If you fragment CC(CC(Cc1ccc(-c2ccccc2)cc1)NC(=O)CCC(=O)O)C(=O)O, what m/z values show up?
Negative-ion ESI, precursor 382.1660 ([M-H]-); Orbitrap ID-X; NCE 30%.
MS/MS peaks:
abundant (over 30%): 98.0247 [C4H4NO2-], 99.0087 [C4H3O3-]. less abundant (5 to 30%): 114.0560 [C5H8NO2-], 116.0353 [C4H6NO3-], 167.0865 [C13H11-], 265.1226 [C18H17O2-], 282.1490 [C18H20NO2-]. low abundance (up to 5%): 221.1332 [C17H17-], 264.1386 [C18H18NO-].
